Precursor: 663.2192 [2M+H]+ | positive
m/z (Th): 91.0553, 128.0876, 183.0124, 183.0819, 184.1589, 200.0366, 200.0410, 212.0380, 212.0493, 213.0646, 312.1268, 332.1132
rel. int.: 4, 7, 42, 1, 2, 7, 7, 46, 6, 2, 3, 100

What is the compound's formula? C15H19F2NO3S. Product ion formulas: 212.0380 C9H10NO3S+, 128.0876 C7H11FN+. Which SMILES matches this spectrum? O1CCc2cccc(S(=O)(=O)NCC3CCCCC3(F)F)c21. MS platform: Bruker timsTOF Pro 2. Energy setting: stepped 20/40/60 eV. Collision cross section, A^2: 240.4.
